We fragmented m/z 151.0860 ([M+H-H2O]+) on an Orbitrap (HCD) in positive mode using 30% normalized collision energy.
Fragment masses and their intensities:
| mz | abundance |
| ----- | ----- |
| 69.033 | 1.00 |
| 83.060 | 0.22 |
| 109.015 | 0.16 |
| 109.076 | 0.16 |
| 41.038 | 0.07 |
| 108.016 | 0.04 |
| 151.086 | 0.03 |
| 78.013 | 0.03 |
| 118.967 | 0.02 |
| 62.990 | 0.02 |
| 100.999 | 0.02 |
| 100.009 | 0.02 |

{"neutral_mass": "168.0899", "fragments": "109.076 C6H9N2+; 83.060 C4H7N2+; 69.033 C4H5O+", "formula": "C8H12N2O2", "rdbe": "4", "smiles": "Cc1ccn(C(C)CC(=O)O)n1", "name": "3-(3-methyl-1H-pyrazol-1-yl)butanoic acid"}
